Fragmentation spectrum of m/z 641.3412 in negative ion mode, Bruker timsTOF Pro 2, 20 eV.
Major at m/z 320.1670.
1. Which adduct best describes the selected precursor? [2M-H]-
2. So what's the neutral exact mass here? 321.1740
3. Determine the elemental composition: C18H24FNO3
4. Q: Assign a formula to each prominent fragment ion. 320.1670 C18H23FNO3-
